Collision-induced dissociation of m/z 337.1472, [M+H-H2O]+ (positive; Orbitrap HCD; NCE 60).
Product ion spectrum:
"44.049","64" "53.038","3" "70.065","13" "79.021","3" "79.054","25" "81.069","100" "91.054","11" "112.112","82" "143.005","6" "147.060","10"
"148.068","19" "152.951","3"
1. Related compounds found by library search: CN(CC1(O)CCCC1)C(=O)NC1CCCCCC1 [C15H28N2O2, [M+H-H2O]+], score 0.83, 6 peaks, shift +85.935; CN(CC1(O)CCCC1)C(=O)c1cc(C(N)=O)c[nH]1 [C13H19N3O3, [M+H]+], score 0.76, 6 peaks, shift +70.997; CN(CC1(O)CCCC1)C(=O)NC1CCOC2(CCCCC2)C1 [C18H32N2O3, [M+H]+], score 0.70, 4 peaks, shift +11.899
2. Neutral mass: 354.1510
3. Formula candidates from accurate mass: C9H20F2N10OS (-1.5 ppm), C18H24ClFN2O2 (-1.5 ppm), C12H24F5N2O2P (+2.6 ppm), C20H28Cl2O (-3.5 ppm), C13H27ClN4O3S (+3.5 ppm); 35 CHNOPSFCl formulas within 5 ppm
4. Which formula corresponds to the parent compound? C18H24ClFN2O2
5. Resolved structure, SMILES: CN(CC1(O)CCCC1)C(=O)NC1CC(c2ccc(F)c(Cl)c2)C1
